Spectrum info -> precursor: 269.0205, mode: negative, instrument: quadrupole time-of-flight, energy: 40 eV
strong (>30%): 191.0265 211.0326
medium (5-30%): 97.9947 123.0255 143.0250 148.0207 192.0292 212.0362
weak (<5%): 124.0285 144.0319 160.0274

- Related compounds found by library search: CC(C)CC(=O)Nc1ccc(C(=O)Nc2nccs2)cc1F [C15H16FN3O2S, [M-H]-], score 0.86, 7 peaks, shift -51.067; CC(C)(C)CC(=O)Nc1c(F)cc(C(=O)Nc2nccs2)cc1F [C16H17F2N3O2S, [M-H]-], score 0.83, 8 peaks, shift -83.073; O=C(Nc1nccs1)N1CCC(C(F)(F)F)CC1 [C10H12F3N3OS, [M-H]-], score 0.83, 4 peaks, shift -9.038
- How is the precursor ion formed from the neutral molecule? [M-H]-
- Exact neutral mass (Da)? 270.0275
- Candidate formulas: C11H8F2N2O2S (+1.2 ppm), C13H12ClFOS (-1.4 ppm), C9H13F2O3PS (-4.9 ppm), C16H5F3O (-5.5 ppm), C5H10F4N2O4S (-7.3 ppm); 41 CHNOPSFCl formulas within 10 ppm
- What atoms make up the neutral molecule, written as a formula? C11H8F2N2O2S
- Precursor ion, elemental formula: C11H7F2N2O2S-
- Output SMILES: O(c1ccc(C(=O)Nc2nccs2)cc1)C(F)F
